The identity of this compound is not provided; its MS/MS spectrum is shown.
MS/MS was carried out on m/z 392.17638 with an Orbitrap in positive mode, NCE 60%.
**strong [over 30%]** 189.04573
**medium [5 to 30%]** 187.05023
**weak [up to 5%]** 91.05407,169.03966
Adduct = [M+H]+
Formula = C23H22FN3O2
Smiles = C1(CNC(=O)C(=O)Nc2cnc3c(F)cccc3c2)(c2ccccc2)CCCC1
